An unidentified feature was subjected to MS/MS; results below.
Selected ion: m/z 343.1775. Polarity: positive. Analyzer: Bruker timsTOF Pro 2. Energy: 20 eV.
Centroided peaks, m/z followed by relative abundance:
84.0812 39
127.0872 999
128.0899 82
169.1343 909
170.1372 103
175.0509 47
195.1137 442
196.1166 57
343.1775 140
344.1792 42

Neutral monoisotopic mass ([M+H]+): 343.1775 - 1.0073 = 342.1702 Da
Filtering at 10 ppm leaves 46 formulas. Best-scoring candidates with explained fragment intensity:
C11H22N10OS +1.0 ppm, 92%
C18H22N4O3 +3.0 ppm, 90%
C13H23ClN8O +5.5 ppm, 92%
C12H23N8O2P +6.0 ppm, 92%
Result: C18H22N4O3 (+3.0 ppm, RDBE 10). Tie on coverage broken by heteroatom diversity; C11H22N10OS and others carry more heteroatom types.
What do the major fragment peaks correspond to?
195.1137 C10H15N2O2+, loss of C8H8N2O
175.0509 C9H7N2O2+, loss of C9H16N2O
169.1343 C9H17N2O+, loss of C9H6N2O2
127.0872 C6H11N2O+, loss of C12H12N2O2
84.0812 C5H10N+, loss of C13H13N3O3; tetrahydropyridinium (piperidine type)
Fragment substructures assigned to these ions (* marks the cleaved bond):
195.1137 *C(=O)N1CCC(NC(=O)C2CC2)CC1
175.0509 *C(=O)NCc1noc2ccccc12
169.1343 *N1CCC(NC(=O)C2CC2)CC1
84.0812 *C1CCN(*)CC1
Compound: O=C(NC1CCN(C(=O)NCc2noc3ccccc23)CC1)C1CC1; Formula: C18H22N4O3
